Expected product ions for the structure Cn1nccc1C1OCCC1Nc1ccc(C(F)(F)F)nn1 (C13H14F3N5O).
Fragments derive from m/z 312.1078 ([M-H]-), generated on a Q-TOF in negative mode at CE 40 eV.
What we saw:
strong (>30%): 198.079 [C10H8N5-] 162.029 [C5H3F3N3-]
medium (5-30%): 312.108 [C13H13F3N5O-] 202.024 [C7H3F3N3O-] 173.033 [C7H4F3N2-] 153.027 [C7H3F2N2-] 114.015 [C5H2F2N-] 94.010 81.046 [C4H5N2-]
weak (<5%): 282.096 [C12H11F3N5-] 241.072 212.095 [C11H10N5-] 200.044 [C8H5F3N3-] 175.011 155.045 154.010 152.031 135.017 132.025 114.034
